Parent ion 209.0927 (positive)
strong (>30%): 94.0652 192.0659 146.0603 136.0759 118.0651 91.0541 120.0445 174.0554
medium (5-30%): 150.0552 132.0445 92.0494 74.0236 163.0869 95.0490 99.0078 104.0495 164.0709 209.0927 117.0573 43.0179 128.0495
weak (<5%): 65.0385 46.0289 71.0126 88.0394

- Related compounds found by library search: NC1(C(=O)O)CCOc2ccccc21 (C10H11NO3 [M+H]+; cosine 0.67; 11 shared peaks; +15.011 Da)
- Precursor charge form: [M+H]+
- Which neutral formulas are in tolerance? C7H13FN2O4 (-2.5 ppm), C10H12N2O3 (+3.0 ppm), C8H14F2N2S (+4.1 ppm), C8H17O4P (-4.9 ppm)
- Assigned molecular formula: C10H12N2O3
- Assigned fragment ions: 192.0659 C10H10NO3+, 146.0603 C9H8NO+, 94.0652 C6H8N+
- From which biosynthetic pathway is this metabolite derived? Amino acids and Peptides; Small peptides
- Structure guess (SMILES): Nc1ccccc1C(=O)CC(N)C(=O)O
- What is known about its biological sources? Homo sapiens
- MS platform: Orbitrap ID-X
- CE: NCE 15/20/60 merged
